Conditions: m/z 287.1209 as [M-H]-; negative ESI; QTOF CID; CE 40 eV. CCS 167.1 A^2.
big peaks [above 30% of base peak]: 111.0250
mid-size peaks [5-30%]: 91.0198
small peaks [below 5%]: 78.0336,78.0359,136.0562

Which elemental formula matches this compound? C16H17FN2O2. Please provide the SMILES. Fc1cccc(OC(C)C(=O)NC(C)c2ccncc2)c1. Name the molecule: 2-(3-fluorophenoxy)-N-[1-(pyridin-4-yl)ethyl]propanamide.
